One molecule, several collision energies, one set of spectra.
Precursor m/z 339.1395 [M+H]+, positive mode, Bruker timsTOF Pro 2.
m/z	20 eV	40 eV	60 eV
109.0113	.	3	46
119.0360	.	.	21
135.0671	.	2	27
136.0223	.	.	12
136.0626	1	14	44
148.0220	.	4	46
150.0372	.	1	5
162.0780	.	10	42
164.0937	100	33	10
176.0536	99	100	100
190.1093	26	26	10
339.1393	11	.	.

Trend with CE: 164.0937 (C7H10N5+) dominant early, 176.0536 (C10H10NS+) dominant late.
{"fragments": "190.1093 C9H12N5+, 176.0536 C10H10NS+, 164.0937 C7H10N5+, 162.0780 C7H8N5+, 148.0220 C8H6NS+, 136.0626 C5H6N5+, 136.0223 C7H6NS+, 135.0671 C6H7N4+", "formula": "C17H18N6S", "smiles": "CCn1cnc2c(NC(C)Cc3nc4ccccc4s3)ncnc21", "name": "N-[1-(1,3-benzothiazol-2-yl)propan-2-yl]-9-ethyl-9H-purin-6-amine"}
